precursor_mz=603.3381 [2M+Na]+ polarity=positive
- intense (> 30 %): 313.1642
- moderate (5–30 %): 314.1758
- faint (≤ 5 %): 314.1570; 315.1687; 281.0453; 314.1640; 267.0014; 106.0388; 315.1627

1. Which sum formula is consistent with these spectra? C15H22N4O2
2. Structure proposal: Cc1n[nH]c(C)c1NC(=O)CN1CC2C3CCC(O3)C2C1
3. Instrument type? Bruker timsTOF Pro 2
4. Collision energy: 60 eV
5. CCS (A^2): 234.7
